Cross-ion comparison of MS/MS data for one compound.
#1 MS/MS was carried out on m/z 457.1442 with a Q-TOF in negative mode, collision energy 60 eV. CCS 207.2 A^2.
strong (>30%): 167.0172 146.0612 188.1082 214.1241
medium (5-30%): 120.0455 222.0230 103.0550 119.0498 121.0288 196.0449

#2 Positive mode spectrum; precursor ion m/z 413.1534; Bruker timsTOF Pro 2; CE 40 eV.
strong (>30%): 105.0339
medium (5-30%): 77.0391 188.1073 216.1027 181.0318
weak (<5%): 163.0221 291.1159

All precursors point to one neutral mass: 412.1460 from 457.1442 as [M+HCOO]-, 412.1461 from 413.1534 as [M+H]+.
Molecular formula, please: C22H24N2O4S. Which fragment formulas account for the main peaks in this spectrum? from the [M+HCOO]- precursor, 214.1241 C14H16NO-; 188.1082 C12H14NO-; 167.0172 C8H7O2S-; 146.0612 C9H8NO-; 120.0455 C7H6NO-. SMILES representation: c1(C(=O)N2CCCC(C(=O)NCc3ccc4c(c3)CCS4(=O)=O)C2)ccccc1.
